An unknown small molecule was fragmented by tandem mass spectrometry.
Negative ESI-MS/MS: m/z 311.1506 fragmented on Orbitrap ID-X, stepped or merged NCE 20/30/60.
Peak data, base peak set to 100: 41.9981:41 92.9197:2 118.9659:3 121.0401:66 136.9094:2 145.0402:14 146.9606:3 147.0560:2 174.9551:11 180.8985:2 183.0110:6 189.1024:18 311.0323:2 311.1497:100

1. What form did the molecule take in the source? [M-H]-
2. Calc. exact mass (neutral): 312.1586
3. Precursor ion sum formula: C17H19N4O2-
4. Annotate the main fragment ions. 189.1024 C11H13N2O-; 145.0402 C8H5N2O-; 121.0401 C6H5N2O-; 41.9981 CNO-
5. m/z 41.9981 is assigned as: CNO-
6. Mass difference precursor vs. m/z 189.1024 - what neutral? C6H6N2O
7. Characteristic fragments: 41.9981 = cyanate
8. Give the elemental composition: C17H20N4O2
9. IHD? 10
10. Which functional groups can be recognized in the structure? amide, phenol, aniline nitrogen, benzene ring, pyridine
11. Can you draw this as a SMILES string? Oc1cc(N(CC)CC)ccc1C=NNC(=O)c1ccncc1
